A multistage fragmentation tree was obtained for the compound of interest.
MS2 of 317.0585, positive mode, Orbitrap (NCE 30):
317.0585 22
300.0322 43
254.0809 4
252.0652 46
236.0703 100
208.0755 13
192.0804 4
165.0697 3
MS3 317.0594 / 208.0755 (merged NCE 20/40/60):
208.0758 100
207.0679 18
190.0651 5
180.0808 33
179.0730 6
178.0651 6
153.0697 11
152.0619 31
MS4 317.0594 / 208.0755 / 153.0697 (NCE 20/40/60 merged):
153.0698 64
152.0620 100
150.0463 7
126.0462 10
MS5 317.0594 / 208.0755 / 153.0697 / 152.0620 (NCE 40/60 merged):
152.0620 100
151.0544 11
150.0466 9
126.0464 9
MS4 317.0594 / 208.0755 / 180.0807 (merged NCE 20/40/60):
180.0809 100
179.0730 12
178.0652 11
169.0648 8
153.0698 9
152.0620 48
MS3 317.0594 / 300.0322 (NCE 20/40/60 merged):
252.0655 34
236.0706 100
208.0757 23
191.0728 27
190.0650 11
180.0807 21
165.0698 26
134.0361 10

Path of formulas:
C15H13N2O4S+, minus CH3NO3S gives C14H10NO+, minus C2HNO gives C12H9+, minus H gives C12H8+
C15H13N2O4S+, minus CH3NO3S gives C14H10NO+, minus CO gives C13H10N+
C15H13N2O4S+, minus H3N gives C15H10NO4S+
Q: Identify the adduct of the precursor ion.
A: [M+H]+
Q: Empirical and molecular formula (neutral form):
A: C15H12N2O4S
Q: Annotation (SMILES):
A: NS(=O)(=O)c1ccc(Nc2cc(=O)oc3ccccc23)cc1
Q: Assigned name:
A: 4-[(2-oxochromen-4-yl)amino]benzenesulfonamide
